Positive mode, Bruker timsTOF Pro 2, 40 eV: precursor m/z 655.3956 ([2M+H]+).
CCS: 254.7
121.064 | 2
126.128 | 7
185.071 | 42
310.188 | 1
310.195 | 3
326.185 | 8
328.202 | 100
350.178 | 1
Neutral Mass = 327.1947
Formula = C19H25N3O2
Rdbe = 9
Smiles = CC1(C)CC(O)CCN(C(=O)c2cn(C)nc2-c2ccccc2)C1
